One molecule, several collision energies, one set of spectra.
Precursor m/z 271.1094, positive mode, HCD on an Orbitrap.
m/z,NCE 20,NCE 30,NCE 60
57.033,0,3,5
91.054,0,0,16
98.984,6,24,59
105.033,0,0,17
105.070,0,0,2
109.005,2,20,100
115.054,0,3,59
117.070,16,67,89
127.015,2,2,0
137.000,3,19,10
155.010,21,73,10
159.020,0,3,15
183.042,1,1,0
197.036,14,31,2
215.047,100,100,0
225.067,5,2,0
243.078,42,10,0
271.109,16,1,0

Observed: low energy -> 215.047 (C9H12O4P+) base peak; high energy -> 109.005 (C2H6O3P+) base peak.
1. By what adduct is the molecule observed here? [M+H]+
2. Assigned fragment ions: 243.078 C11H16O4P+; 215.047 C9H12O4P+; 197.036 C9H10O3P+; 159.020 C6H8O3P+; 117.070 C9H9+; 115.054 C9H7+; 109.005 C2H6O3P+; 105.033 C7H5O+
3. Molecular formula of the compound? C13H19O4P
4. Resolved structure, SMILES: CCOP(=O)(OCC)C(C)C(=O)c1ccccc1
